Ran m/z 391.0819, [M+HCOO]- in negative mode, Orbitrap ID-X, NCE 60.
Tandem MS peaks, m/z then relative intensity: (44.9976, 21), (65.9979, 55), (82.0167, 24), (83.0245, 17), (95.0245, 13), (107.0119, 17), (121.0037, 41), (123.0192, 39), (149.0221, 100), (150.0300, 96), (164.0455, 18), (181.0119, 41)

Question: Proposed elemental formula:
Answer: C16H15ClN4O3
Question: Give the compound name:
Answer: N-[2-(2-CHLOROPHENYL)ETHYL]-2-{3-METHYL-4-OXO-4H,5H-[1,2]OXAZOLO[5,4-D]PYRIMIDIN-5-YL}ACETAMIDE
Question: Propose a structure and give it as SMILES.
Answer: Cc1noc2ncn(CC(=O)NCCc3ccccc3Cl)c(=O)c12
